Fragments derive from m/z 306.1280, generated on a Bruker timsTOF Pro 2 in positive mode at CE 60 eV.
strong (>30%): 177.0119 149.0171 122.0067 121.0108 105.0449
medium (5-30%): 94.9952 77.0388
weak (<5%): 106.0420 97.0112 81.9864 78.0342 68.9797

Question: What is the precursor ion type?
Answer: [M+H]+
Question: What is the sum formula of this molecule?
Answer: C15H19N3O2S
Question: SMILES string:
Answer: CC(C)(O)C1CCCN1C(=O)c1ccc(-c2cc[nH]n2)s1
